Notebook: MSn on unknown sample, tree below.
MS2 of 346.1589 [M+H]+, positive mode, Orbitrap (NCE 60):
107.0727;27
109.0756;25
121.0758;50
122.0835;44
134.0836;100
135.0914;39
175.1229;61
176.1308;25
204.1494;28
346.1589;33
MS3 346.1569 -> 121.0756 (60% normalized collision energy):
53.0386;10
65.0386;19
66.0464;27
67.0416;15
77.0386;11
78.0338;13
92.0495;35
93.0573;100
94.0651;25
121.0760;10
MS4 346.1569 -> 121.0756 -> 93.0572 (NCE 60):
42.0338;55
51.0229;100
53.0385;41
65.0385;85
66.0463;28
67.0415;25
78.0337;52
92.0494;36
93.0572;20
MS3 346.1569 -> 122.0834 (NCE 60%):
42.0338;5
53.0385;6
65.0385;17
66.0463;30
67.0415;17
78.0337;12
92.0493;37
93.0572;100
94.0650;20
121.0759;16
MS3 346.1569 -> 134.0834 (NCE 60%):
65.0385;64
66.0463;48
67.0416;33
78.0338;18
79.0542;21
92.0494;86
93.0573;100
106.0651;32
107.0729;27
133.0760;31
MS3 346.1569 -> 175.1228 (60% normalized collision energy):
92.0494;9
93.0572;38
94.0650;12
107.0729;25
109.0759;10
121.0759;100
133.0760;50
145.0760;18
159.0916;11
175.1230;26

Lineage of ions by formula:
C18H24N3O2S+ -(C11H15NO2S)-> C7H9N2+ -(CH2N)-> C6H7N+
C18H24N3O2S+ -(C11H14NO2S)-> C7H10N2+
C18H24N3O2S+ -(C10H14NO2S)-> C8H10N2+
C18H24N3O2S+ -(C7H9NO2S)-> C11H15N2+
FORMULA: C18H23N3O2S
SMILES: Cc1cc(N2CCC(CNS(=O)(=O)c3ccccc3)CC2)ccn1
